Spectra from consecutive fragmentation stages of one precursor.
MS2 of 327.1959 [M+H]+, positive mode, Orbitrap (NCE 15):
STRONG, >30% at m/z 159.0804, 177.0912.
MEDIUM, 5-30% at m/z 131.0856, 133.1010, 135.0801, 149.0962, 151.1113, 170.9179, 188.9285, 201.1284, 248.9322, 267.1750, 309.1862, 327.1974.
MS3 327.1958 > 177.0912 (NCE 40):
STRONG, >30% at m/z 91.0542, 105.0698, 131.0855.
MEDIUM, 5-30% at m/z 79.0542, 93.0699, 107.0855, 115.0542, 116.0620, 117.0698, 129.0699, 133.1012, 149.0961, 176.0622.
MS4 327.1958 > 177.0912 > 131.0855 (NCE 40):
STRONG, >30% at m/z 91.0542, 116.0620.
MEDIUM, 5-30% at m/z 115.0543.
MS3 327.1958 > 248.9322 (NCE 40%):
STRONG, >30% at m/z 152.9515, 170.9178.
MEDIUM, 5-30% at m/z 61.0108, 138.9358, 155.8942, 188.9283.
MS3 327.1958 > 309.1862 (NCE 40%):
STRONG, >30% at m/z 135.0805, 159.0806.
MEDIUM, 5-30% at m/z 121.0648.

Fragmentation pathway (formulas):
C21H27O3+ -(C10H14O)-> C11H13O2+ -(CH2O2)-> C10H11+
C21H27O3+ -(H2O)-> C21H25O2+
Formula	C21H26O3
Smiles	COc1cc(C)c(C=CC(C)=CC=CC(C)=CC(=O)O)c(C)c1C
Name	Acitretin
